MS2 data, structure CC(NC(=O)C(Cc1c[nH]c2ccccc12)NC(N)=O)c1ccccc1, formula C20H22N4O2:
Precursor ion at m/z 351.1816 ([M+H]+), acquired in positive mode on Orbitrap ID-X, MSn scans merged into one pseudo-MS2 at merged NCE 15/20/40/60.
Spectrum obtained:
# high
308.1756 [C19H22N3O+] 230.0925 [C12H12N3O2+] 187.0866 [C11H11N2O+] 185.0710 [C11H9N2O+] 170.0601 [C11H8NO+] 169.0761 [C11H9N2+] 159.0916 [C10H11N2+] 132.0808 [C9H10N+] 130.0651 [C9H8N+] 115.0542 [C9H7+] 105.0698 [C8H9+]
# mid
291.1493 [C19H19N2O+] 204.1131 [C11H14N3O+] 202.0974 [C11H12N3O+] 167.0604 [C11H7N2+] 145.0760 [C9H9N2+] 144.0808 [C10H10N+] 142.0651 [C10H8N+] 117.0573 [C8H7N+] 116.0495 [C8H6N+]
